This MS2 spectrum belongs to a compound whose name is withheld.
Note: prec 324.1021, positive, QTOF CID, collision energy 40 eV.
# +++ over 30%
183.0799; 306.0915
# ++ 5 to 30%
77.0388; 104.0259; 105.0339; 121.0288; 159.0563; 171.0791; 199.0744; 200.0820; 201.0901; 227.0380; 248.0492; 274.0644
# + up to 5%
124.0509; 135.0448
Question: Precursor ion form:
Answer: [M+H]+
Question: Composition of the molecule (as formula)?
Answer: C14H17N3O4S
Question: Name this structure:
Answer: 4-(2-methoxyethanesulfonyl)-N-(3-methyl-1H-pyrazol-5-yl)benzamide
Question: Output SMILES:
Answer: COCCS(=O)(=O)c1ccc(C(=O)Nc2cc(C)n[nH]2)cc1
